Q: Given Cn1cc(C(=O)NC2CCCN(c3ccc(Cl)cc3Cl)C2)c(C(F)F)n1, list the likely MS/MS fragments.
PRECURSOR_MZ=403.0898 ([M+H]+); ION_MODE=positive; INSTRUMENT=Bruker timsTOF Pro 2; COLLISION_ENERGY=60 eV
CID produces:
MZ = 139.0307; 159.0368; 164.0268; 171.9720; 173.9876; 185.9878; 200.0032; 228.0344
I(rel) = 10; 100; 10; 47; 15; 13; 12; 17
annotation = -; -; -; C7H4Cl2N+; C7H6Cl2N+; -; C9H8Cl2N+; C11H12Cl2N+
Ion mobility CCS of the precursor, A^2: 189.2
